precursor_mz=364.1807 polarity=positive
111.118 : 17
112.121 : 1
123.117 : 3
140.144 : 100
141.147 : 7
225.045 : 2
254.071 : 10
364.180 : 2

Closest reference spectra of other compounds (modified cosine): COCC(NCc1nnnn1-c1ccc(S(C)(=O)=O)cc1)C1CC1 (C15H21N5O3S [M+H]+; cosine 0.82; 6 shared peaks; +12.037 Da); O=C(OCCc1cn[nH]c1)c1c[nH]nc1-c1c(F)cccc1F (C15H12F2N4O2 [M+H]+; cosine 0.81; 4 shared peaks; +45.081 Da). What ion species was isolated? [M+H]+. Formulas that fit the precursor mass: C17H25N5O2S (+1.5 ppm), C14H23F6N3O (-3.1 ppm), C16H29NO6S (+5.1 ppm), C9H24ClF2N9O2 (+6.8 ppm); 57 CHNOPSFCl formulas within 10 ppm. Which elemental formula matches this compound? C17H25N5O2S. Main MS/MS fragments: 140.144 C9H18N+, 111.118 C8H15+. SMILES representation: CC1(C)CCCCC1NCc1nnnn1-c1ccc(S(C)(=O)=O)cc1. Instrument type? Bruker timsTOF Pro 2. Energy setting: 20 eV. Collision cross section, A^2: 199.6.
